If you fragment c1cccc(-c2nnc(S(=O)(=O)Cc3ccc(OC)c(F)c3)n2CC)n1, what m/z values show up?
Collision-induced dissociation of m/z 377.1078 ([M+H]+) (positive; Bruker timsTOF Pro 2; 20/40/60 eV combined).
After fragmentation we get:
{104.050, 5}
{105.043, 19}
{131.061, 25}
{139.056, 90}
{241.083, 8}
{254.097, 6}
{269.086, 5}
{270.092, 14}
{281.121, 11}
{282.129, 17}
{285.116, 40}
{313.148, 100}
